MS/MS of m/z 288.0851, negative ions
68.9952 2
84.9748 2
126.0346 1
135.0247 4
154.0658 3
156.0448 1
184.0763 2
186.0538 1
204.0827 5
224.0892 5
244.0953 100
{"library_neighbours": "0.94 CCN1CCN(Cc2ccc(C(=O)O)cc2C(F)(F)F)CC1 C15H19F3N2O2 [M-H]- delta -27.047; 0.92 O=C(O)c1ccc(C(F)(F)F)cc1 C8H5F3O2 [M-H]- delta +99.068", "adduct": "[M-H]-", "formula": "C13H14F3NO3", "smiles": "O=C(O)c1ccc(CN2CCOCC2)c(C(F)(F)F)c1", "instrument": "Orbitrap ID-X", "collision_energy": "60% (normalized)"}
